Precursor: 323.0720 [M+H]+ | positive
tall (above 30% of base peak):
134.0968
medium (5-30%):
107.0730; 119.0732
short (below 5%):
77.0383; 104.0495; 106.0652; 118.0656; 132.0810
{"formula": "C16H16Cl2N2O", "smiles": "CC(C(=O)Nc1ccc(Cl)cc1Cl)N(C)c1ccccc1", "instrument": "Bruker timsTOF Pro 2", "collision_energy": "40 eV", "ccs": "175.8"}
